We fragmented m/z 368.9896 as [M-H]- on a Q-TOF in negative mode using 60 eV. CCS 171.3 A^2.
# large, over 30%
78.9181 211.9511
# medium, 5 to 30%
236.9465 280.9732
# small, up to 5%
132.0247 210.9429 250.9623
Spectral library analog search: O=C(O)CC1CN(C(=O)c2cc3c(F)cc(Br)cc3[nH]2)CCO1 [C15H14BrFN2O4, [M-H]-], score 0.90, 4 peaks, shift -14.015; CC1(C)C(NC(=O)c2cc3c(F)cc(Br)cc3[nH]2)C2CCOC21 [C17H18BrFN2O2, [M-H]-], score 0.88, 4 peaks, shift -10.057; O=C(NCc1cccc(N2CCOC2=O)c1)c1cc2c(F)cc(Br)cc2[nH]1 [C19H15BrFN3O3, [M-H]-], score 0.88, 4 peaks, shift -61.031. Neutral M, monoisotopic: 369.9964. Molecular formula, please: C14H12BrFN2O4. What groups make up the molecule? carboxylic acid; amide; benzene ring; indole; morpholine; aryl fluoride; aryl bromide. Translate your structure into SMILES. O=C(O)C1CN(C(=O)c2cc3c(F)cc(Br)cc3[nH]2)CCO1.
